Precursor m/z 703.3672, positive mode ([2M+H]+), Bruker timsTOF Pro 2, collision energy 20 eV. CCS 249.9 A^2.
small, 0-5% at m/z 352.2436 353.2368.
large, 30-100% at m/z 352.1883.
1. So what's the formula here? C18H21N7O
